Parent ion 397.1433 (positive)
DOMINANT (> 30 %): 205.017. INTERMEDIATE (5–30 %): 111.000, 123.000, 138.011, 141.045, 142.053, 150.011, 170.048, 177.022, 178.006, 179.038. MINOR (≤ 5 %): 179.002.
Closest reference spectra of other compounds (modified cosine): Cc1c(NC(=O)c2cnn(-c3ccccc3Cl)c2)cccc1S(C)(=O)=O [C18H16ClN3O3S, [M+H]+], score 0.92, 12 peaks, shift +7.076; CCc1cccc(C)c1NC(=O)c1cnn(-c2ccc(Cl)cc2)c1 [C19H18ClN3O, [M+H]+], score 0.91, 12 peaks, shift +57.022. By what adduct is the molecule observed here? [M+H]+. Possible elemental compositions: C21H21ClN4O2 (+1.8 ppm), C16H18F6N4O (-6.2 ppm), C26H21ClN2 (-8.3 ppm), C13H28ClF3N4S2 (-9.0 ppm); 160 CHNOPSFCl formulas within 10 ppm. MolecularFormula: C21H21ClN4O2. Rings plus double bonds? 13. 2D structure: n1cc(C(=O)Nc2cccc(NC(=O)CCC)c2C)cn1-c1ccccc1Cl. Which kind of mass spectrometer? Bruker timsTOF Pro 2. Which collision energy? 60 eV. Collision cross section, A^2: 208.8.
